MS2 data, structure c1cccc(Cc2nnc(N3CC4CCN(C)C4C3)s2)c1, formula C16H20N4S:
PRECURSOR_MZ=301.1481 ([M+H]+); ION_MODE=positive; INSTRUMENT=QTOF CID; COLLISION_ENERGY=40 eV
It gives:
strong (>30%): 110.097 [C7H12N+]
medium (5-30%): 81.070 [C6H9+] 82.065 [C5H8N+] 91.055 [C7H7+] 94.065 [C6H8N+] 95.073 [C6H9N+] 96.081 [C6H10N+] 108.081 [C7H10N+] 175.033 [C9H7N2S+] 204.059 [C10H10N3S+] 213.114 216.059 [C11H10N3S+] 218.075 [C11H12N3S+] 258.107 [C14H16N3S+] 301.148 [C16H21N4S+]
weak (<5%): 79.055 [C6H7+] 133.076 192.059 [C9H10N3S+] 245.086 [C12H13N4S+] 246.093 [C12H14N4S+]
Collision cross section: 172.8
